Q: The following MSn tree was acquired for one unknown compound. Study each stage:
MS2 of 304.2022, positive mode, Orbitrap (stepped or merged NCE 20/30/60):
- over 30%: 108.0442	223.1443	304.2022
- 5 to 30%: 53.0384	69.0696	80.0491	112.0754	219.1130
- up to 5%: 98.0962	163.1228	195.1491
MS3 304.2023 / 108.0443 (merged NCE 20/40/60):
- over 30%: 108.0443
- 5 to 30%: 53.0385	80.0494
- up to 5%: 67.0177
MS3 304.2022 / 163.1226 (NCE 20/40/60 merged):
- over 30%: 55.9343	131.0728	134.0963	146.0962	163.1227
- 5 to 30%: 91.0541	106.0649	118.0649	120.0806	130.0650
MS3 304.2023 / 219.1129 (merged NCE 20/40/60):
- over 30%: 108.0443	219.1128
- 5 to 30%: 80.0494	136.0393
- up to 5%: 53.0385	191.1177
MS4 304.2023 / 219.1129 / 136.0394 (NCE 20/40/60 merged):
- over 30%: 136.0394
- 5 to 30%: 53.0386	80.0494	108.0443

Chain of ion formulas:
C17H26N3O2+, minus C11H20N2O gives C6H6NO+
C17H26N3O2+, minus C7H11NO2 gives C10H15N2+
C17H26N3O2+, minus C5H11N gives C12H15N2O2+, minus C5H9N gives C7H6NO2+
- Ion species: [M+H]+
- Which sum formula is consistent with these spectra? C17H25N3O2
- SMILES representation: Cn1cccc1C(=O)N1CCC(C(=O)N2CCCCC2)CC1
